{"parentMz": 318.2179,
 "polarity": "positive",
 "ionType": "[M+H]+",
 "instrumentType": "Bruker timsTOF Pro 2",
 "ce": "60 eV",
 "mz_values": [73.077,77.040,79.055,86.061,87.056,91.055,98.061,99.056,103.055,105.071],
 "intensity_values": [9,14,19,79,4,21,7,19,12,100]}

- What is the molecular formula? C18H27N3O2
- Structure, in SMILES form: CCC(NC(=O)N1CCNC(=O)CC1)C(C)(C)c1ccccc1
- Proposed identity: N-(2-methyl-2-phenylpentan-3-yl)-5-oxo-1,4-diazepane-1-carboxamide
